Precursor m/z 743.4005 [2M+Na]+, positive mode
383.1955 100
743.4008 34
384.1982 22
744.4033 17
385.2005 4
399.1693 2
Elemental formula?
C20H28N2O4
Can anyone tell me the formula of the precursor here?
C40H56N4NaO8+
Instrument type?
Bruker timsTOF Pro 2
Energy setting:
20 eV
CCS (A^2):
277.0
